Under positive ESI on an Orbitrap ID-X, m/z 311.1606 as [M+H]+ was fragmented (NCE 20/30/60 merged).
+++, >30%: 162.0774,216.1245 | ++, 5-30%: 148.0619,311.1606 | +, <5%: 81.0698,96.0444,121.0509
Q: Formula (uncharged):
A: C16H18N6O
Q: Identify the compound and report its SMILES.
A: c1cc(OCC2CCCN(c3ccc4nncn4n3)C2)ccn1
